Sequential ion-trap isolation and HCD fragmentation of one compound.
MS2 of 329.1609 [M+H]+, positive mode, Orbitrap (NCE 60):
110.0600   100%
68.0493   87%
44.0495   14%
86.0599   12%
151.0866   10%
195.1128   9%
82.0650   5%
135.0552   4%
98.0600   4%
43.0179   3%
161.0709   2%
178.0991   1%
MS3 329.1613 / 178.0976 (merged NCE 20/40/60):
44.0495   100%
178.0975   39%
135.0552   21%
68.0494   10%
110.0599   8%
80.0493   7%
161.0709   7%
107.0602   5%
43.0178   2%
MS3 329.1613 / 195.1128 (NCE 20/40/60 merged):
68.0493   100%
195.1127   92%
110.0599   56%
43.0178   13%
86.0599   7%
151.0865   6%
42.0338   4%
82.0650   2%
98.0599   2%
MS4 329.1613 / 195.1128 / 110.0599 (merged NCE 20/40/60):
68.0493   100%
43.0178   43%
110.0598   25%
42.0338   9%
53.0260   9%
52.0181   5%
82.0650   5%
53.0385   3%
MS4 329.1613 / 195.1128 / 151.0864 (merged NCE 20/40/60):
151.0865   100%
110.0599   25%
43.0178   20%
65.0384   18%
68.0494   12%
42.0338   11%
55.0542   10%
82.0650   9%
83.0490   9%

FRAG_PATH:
C17H21N4O3+, minus C8H9NO2 gives C9H12N3O+
C17H21N4O3+, minus C7H6N2O gives C10H15N2O2+, minus C4H7NO gives C6H8NO+
C17H21N4O3+, minus C7H6N2O gives C10H15N2O2+, minus C2H4O gives C8H11N2O+
- What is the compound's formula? C17H20N4O3
- Connectivity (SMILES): Cc1noc(C)c1CCC(=O)NCCn1cc(-c2ccco2)cn1
